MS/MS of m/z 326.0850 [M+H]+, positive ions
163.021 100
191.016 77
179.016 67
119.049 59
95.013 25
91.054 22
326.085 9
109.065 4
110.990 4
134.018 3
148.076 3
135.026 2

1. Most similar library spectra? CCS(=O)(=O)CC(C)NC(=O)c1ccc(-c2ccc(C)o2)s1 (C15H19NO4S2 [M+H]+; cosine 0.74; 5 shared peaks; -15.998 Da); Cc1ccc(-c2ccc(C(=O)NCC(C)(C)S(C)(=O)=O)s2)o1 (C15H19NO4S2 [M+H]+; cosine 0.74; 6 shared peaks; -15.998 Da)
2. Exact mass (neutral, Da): 325.0773
3. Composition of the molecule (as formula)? C18H15NO3S
4. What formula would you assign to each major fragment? 191.016 C10H7O2S+, 179.016 C9H7O2S+, 163.021 C9H7OS+, 134.018 C8H6S+, 119.049 C8H7O+, 110.990 C5H3OS+, 95.013 C5H3O2+, 91.054 C7H7+
5. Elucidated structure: Cc1ccccc1C(=O)NCc1ccc(C(=O)c2ccco2)s1
6. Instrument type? Orbitrap ID-X
7. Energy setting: NCE 15/20/60 merged
